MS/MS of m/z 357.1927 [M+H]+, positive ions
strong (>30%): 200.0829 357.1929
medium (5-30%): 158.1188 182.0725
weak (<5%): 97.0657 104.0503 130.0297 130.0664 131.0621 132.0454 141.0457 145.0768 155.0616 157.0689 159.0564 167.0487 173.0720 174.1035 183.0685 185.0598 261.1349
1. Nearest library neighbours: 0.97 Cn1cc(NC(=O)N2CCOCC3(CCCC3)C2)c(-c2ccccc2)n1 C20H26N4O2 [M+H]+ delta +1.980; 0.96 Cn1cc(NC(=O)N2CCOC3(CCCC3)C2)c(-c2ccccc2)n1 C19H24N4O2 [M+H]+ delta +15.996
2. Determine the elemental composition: C19H24N4O3
3. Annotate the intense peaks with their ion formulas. 200.0829 C11H10N3O+, 182.0725 C11H8N3+, 158.1188 C8H16NO2+
4. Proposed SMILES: Cn1cc(NC(=O)N2CCOC3(CCOCC3)C2)c(-c2ccccc2)n1
5. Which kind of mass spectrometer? Bruker timsTOF Pro 2
6. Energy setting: 20/40/60 eV combined
7. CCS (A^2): 191.1
